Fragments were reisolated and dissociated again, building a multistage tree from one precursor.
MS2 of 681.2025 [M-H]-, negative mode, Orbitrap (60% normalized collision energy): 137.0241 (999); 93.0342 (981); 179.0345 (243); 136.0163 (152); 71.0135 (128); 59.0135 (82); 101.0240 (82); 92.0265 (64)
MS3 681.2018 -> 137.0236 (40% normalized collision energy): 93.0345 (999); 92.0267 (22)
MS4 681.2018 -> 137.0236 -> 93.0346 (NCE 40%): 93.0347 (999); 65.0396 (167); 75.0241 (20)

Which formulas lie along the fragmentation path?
C31H37O17- -(C24H32O14)-> C7H5O3- -(CO2)-> C6H5O-
1. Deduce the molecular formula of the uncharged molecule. C31H38O17
2. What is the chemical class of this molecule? Hydroxycinnamic acids and derivatives
3. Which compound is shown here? Tenuifoliside A
4. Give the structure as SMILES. COc1cc(C=CC(=O)OC2C(O)C(CO)OC2(CO)OC2OC(COC(=O)c3ccc(O)cc3)C(O)C(O)C2O)cc(OC)c1OC
